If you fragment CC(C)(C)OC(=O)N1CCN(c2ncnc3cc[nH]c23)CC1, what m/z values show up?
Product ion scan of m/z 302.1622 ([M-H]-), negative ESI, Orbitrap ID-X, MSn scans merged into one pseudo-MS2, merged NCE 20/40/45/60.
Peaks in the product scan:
91.030=13
132.044=17
133.052=16
145.052=15
147.068=24
159.068=10
202.110=100
302.161=47
